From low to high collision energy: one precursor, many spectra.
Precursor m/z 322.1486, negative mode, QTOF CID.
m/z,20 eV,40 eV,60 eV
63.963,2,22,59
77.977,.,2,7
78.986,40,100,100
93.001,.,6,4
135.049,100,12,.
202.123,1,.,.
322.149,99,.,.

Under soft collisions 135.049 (C5H11O2S-) leads; under hard collisions 78.986 (CH3O2S-) leads.
- Selected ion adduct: [M-H]-
- Which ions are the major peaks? 135.049 C5H11O2S-, 78.986 CH3O2S-, 63.963 O2S-
- Which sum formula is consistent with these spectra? C17H25NO3S
- Give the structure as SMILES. CC(C)CS(=O)(=O)CC(=O)NC1CCCCc2ccccc21
